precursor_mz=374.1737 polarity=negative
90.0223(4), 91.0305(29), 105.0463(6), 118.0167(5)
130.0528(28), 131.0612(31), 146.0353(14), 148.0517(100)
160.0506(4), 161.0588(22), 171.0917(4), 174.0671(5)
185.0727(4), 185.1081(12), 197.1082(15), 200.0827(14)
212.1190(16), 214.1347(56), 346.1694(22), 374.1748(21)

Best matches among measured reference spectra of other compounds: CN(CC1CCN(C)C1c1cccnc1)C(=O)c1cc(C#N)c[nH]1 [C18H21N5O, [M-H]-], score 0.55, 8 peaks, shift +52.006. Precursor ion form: [M-H]-. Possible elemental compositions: C22H24F3NO (-0.1 ppm), C20H21N7O (+0.6 ppm), C11H27ClFN7O4 (+3.4 ppm), C17H31ClN3O2P (-8.7 ppm); 67 CHNOPSFCl formulas within 10 ppm. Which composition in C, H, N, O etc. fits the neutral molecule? C20H21N7O. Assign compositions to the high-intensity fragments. 214.1347 C13H16N3-; 212.1190 C13H14N3-; 197.1082 C13H13N2-; 185.1081 C12H13N2-; 171.0917 C11H11N2-; 146.0353 C7H4N3O-; 131.0612 C8H7N2-; 130.0528 C8H6N2-. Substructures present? amide; benzene ring; pyridine; piperidine; imidazole. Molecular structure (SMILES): Cn1nnc2c(C(=O)N3CCC(Cc4nc5ccccc5[nH]4)CC3)ccnc21. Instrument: Bruker timsTOF Pro 2. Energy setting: 40 eV. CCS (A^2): 206.8.
